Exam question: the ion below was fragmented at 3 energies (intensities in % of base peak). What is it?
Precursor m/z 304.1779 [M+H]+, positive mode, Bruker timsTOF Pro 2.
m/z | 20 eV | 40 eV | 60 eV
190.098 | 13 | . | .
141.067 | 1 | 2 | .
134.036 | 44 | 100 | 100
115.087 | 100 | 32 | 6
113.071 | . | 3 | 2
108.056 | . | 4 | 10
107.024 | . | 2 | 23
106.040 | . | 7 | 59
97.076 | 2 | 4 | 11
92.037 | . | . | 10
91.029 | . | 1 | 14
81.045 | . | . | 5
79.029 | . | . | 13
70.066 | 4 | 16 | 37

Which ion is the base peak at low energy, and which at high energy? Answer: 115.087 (C5H11N2O+) and 134.036 (C6H4N3O+), respectively.
MS2 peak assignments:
190.098 C10H12N3O+; 134.036 C6H4N3O+; 115.087 C5H11N2O+; 108.056 C5H6N3+; 107.024 C5H3N2O+; 106.040 C5H4N3+; 97.076 C5H9N2+; 92.037 C5H4N2+
Determine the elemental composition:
C15H21N5O2
Elucidated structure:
CC(C)(C)n1cc(C#N)cc1NC(=O)NC1CCCNC1=O
